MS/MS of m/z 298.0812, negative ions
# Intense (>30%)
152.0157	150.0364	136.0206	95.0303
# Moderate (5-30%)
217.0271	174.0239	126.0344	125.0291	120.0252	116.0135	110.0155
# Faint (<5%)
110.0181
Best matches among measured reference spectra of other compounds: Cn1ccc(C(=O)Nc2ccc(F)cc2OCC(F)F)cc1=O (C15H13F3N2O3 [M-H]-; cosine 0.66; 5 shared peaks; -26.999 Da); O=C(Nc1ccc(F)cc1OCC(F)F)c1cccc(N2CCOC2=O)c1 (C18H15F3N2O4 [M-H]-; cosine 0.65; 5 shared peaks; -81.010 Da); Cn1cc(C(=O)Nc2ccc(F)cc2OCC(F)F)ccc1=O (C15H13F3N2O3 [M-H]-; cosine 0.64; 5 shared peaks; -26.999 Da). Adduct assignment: [M-H]-. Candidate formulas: C13H12F3N3O2 (+1.1 ppm), C9H22N3O2PS2 (-2.1 ppm), C16H11F2N3O (+4.9 ppm), C12H18N3O2PS (+9.2 ppm); 38 CHNOPSFCl formulas within 10 ppm. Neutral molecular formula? C13H12F3N3O2. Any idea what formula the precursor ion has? C13H11F3N3O2-. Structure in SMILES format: Cn1cc(C(=O)Nc2ccc(F)cc2OCC(F)F)cn1. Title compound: N-[2-(2,2-difluoroethoxy)-4-fluorophenyl]-1-methyl-1H-pyrazole-4-carboxamide. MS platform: Bruker timsTOF Pro 2. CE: 60 eV. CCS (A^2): 162.7.
